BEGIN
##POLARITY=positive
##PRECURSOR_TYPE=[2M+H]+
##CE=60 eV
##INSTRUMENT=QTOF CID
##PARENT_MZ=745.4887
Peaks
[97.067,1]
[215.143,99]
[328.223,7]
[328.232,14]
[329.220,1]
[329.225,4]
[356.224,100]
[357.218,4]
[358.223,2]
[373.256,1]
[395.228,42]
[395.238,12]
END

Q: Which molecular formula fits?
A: C22H32N2O3
Q: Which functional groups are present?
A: amide, benzene ring
Q: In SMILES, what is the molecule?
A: CC1(C)CCC(C)(C)c2cc(C(=O)NCC3(C(N)=O)CCOCC3)ccc21
